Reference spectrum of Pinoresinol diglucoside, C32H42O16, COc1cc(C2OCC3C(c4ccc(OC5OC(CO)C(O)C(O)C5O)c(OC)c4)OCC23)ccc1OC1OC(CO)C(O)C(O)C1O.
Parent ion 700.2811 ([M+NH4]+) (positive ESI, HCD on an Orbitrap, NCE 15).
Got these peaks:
w [<5%]: 180.087,187.076 [C12H11O2+],323.128 [C20H19O4+] | m [5-30%]: 137.060 [C8H9O2+],175.076 [C11H11O2+],205.086 [C12H13O3+] | s [>30%]: 235.097 [C13H15O4+],341.139 [C20H21O5+]
